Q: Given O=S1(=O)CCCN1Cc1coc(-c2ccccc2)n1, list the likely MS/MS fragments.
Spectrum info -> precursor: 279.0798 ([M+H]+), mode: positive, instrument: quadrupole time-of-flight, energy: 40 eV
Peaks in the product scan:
> 77.0385 : 5 <C6H5+>
> 103.0544 : 100
> 130.0655 : 14 <C9H8N+>
> 158.0602 : 3 <C10H8NO+>
